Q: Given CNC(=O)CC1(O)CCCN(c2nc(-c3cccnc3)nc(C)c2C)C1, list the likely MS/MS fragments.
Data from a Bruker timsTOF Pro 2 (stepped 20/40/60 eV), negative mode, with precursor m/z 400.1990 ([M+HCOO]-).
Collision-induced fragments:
MZ: [96.043, 96.047, 196.088, 263.127, 263.130, 281.141, 354.194]
intensity: [4, 6, 4, 4, 8, 100, 28]
CCS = 199.9
